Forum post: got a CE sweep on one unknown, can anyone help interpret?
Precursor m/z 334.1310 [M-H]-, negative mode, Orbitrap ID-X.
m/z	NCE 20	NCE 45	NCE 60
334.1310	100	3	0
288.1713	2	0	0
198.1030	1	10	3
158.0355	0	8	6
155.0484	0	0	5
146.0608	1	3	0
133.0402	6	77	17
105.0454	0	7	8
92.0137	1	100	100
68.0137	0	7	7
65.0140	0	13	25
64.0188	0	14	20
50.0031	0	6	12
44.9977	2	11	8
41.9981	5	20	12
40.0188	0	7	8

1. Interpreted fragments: 133.0402 C7H5N2O-, 65.0140 C3HN2-, 50.0031 C3N-, 41.9981 CNO-
2. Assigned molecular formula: C18H17N5O2
3. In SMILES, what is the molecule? c1coc(-c2cc(C(=O)Nc3ccc4cnn(C(C)C)c4c3)n[nH]2)c1
